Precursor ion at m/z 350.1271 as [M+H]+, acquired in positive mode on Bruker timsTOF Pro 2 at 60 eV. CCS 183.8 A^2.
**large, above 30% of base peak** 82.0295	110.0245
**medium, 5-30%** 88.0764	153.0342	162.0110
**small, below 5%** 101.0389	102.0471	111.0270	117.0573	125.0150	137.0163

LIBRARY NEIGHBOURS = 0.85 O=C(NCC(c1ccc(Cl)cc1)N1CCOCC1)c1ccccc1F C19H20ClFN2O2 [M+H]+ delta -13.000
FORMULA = C17H20ClN3O3
PRECURSOR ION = C17H21ClN3O3+
RDBE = 9
SMILES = Cc1cc(C(=O)NCC(c2cccc(Cl)c2)N2CCOCC2)on1
NAME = N-[2-(3-chlorophenyl)-2-(morpholin-4-yl)ethyl]-3-methyl-1,2-oxazole-5-carboxamide
